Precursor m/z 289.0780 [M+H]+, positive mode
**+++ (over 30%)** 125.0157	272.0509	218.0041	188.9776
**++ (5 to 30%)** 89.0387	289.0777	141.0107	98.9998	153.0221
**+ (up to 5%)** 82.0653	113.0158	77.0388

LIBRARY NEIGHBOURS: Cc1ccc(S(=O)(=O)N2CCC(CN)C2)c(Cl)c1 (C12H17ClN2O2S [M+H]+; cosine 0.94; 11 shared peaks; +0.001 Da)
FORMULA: C12H17ClN2O2S
SMILES: S(=O)(=O)(c1ccc(C)cc1Cl)N1CCC(N)CC1
INSTRUMENT: Bruker timsTOF Pro 2
COLLISION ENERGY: 20/40/60 eV combined
CCS: 164.2
